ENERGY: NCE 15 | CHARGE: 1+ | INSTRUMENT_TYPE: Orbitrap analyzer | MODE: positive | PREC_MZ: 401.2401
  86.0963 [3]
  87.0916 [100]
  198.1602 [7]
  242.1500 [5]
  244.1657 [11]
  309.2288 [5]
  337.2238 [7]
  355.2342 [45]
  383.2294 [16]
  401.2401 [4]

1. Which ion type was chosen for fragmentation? [M+H]+
2. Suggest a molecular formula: C18H32N4O6
3. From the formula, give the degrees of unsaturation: 5
4. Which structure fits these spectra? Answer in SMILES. CCC(C)C(NC(=O)N1CCN(C(=O)NC(C(=O)O)C(C)CC)CC1)C(=O)O
